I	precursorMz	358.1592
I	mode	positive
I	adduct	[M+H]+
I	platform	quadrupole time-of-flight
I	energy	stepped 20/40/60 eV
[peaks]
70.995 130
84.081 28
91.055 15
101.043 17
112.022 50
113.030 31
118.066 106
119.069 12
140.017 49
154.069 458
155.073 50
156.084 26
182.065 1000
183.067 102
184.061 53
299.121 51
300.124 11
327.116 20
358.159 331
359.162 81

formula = C19H23N3O2S
smiles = CNC(=O)C1Cc2ccccc2N1C(=O)c1sc(CC(C)C)nc1C
name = N-methyl-1-[4-methyl-2-(2-methylpropyl)-1,3-thiazole-5-carbonyl]-2,3-dihydro-1H-indole-2-carboxamide
